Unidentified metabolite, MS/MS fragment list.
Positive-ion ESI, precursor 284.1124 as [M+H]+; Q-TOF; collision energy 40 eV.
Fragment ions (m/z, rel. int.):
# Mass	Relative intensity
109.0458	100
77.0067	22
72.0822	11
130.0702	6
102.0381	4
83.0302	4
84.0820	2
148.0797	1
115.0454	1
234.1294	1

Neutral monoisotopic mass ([M+H]+): 284.1124 - 1.0073 = 283.1051 Da
Mass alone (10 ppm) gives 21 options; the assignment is C14H18FNO2S, error +3.2 ppm, RDBE 6.
Reading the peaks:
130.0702 C6H12NS+, loss of C8H7FO2
109.0458 C7H6F+, loss of C7H13NO2S; fluorobenzyl
102.0381 C4H8NS+, loss of C10H11FO2
77.0067 C2H5OS+, loss of C12H14FNO
72.0822 C4H10N+, loss of C10H9FO2S
So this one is 4-[2-(3-fluorophenyl)acetyl]-2,2-dimethyl-1lambda4-thiomorpholin-1-one, C14H18FNO2S, with SMILES O=S1CCN(C(=O)Cc2cccc(F)c2)CC1(C)C.
